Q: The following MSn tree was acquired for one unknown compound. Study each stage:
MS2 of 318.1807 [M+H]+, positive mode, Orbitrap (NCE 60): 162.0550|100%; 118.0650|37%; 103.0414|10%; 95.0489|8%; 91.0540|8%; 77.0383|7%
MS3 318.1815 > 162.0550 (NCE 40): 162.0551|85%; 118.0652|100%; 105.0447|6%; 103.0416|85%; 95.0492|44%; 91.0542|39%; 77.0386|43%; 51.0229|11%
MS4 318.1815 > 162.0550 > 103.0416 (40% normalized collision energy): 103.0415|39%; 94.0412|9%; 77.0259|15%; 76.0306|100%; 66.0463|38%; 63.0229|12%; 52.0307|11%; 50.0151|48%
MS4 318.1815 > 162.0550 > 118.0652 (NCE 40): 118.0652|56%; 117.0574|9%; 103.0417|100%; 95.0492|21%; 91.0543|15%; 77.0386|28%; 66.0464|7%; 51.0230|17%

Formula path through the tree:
C17H24N3O3+ -(C8H16N2O)-> C9H8NO2+ -(C2H3O2)-> C7H5N+
C17H24N3O3+ -(C8H16N2O)-> C9H8NO2+ -(CO2)-> C8H8N+
Formula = C17H23N3O3
Smiles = C1CC(NC(C)=O)CCC1NCc1ccc2c(c1)oc(=O)n2C
